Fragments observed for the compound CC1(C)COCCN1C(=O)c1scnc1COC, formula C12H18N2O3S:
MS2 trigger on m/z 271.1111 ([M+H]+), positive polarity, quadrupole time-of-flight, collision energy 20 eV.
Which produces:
{pico 126.0013 intens. 16; pico 152.0534 intens. 3; pico 156.0117 intens. 5; pico 167.0282 intens. 43; pico 199.0544 intens. 5; pico 239.0855 intens. 100}
Ion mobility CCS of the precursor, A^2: 156.3
